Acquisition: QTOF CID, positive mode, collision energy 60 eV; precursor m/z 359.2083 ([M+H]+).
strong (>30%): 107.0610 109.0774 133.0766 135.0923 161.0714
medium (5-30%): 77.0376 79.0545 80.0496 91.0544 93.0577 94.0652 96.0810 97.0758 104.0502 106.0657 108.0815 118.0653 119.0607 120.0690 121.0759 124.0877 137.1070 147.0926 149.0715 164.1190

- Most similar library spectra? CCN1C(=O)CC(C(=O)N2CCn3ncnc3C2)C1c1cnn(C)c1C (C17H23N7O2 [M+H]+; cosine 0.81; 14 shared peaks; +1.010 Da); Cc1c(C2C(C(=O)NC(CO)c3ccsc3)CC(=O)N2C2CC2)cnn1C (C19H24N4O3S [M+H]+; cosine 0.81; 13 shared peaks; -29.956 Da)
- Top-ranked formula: C19H26N4O3
- Which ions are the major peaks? 161.0714 C9H9N2O+; 135.0923 C8H11N2+; 133.0766 C8H9N2+
- Structure, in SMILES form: Cc1c(C2C(C(=O)NCC3=CCCOC3)CC(=O)N2C2CC2)cnn1C
